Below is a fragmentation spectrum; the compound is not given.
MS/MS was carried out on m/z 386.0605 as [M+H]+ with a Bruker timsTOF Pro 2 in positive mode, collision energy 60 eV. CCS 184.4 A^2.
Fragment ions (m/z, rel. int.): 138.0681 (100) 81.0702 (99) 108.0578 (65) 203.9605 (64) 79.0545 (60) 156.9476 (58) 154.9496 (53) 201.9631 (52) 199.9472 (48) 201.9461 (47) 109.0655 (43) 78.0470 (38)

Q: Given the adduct [M+H]+, what is the neutral mass? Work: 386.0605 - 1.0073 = 385.0532 Da.
Allowing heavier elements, C16H20BrNO5 fits at +1.9 ppm (RDBE 7).
Main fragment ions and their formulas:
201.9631 C7H7BrO2+, loss of C9H14NO3
199.9472 C7H5BrO2+, loss of C9H16NO3
154.9496 C6H4Br+, loss of C10H17NO5
138.0681 C8H10O2+, loss of C8H11BrNO3
108.0578 C7H8O+, loss of C9H13BrNO4
81.0702 C6H9+, loss of C10H12BrNO5
79.0545 C6H7+, loss of C10H14BrNO5
Each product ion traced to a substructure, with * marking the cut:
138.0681 *c1cc(OC)c(*)c(OC)c1
108.0578 *C(=O)C1CCC(*)CC1
81.0702 *C1CCC(*)CC1
79.0545 *C1CCC(*)CC1
Top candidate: 4-(4-bromo-3,5-dimethoxybenzamido)cyclohexane-1-carboxylic acid, C16H20BrNO5, SMILES COc1cc(C(=O)NC2CCC(C(=O)O)CC2)cc(OC)c1Br
Stereochemistry: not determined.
